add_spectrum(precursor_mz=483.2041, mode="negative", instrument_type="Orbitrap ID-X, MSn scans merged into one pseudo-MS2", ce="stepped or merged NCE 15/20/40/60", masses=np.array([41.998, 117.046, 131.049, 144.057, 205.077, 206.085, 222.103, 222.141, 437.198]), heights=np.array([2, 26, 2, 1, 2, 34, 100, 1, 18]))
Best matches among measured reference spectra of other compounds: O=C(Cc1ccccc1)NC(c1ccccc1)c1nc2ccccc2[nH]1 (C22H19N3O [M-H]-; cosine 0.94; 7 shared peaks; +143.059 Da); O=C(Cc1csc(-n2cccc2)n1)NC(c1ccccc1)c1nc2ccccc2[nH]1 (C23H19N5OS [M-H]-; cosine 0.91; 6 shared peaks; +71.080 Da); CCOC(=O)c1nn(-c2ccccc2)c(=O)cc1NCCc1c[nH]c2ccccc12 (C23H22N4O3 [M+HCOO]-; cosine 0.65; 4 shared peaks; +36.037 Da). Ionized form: [M+HCOO]-. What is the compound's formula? C27H26N4O2. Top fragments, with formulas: 437.198 C27H25N4O2-; 222.103 C14H12N3-; 206.085 C14H10N2-; 117.046 C7H5N2-. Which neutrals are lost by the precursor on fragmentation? CH2O2 (formic acid from the adduct) to 437.198. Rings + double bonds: 17. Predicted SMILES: COCCn1cc(CC(=O)NC(c2ccccc2)c2nc3ccccc3[nH]2)c2ccccc21.
